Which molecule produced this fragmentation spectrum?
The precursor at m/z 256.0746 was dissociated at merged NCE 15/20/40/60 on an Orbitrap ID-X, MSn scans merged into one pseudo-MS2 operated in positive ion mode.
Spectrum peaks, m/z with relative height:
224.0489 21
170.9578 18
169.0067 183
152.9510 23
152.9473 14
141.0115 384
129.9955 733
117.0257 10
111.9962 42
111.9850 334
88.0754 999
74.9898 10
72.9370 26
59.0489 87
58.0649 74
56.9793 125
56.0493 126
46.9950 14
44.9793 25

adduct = [M+H]+
formula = C10H13N3O3S
groups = amide, lactam, methoxy, thiazole
smiles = COCCN1CN(C(=O)c2cscn2)CC1=O
